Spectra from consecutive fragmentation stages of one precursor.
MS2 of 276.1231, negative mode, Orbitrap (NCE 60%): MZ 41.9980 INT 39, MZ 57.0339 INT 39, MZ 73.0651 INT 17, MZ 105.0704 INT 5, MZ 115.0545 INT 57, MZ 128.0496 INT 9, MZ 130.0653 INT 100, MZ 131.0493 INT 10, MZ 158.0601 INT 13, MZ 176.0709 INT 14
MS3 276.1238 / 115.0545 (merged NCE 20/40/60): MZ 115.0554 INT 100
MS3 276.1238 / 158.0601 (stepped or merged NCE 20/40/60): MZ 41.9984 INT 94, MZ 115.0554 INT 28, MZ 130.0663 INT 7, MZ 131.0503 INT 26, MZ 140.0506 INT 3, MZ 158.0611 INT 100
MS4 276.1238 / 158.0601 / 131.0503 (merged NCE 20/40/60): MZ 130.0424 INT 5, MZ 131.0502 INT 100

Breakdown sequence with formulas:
C15H18NO4-, minus C6H11NO4 gives C9H7-
C15H18NO4-, minus C5H10O3 gives C10H8NO-, minus CHN gives C9H7O-
1. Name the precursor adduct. [M-H]-
2. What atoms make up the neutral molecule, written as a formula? C15H19NO4
3. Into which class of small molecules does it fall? Tetrahydroisoquinolines
4. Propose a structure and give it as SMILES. CC(C)(C)OC(=O)N1Cc2ccccc2CC1C(=O)O
5. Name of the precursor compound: Boc-D-Tic-OH
